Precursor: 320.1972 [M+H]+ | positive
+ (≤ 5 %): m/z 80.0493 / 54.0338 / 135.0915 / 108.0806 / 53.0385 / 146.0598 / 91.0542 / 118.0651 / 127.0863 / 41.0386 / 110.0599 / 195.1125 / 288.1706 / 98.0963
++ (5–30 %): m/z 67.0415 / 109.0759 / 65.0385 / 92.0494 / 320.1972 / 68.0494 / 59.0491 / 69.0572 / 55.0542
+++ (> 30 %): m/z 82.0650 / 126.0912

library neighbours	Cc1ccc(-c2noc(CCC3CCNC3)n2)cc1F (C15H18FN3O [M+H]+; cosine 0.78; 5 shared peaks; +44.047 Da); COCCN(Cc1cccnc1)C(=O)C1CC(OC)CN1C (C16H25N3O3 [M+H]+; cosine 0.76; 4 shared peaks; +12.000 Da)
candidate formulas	C17H25N3O3 (+1.0 ppm), C10H25N9OS (-1.1 ppm), C14H26FN3O4 (-2.5 ppm), C15H30NO4P (-4.1 ppm); 8 CHNOPSFCl formulas within 5 ppm
formula	C17H25N3O3
smiles	CC(OC)C(=O)Nc1cccc(NC(=O)CCC2CCNC2)c1
instrument	Orbitrap ID-X, MSn scans merged into one pseudo-MS2
collision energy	NCE 20/30/40/60 merged
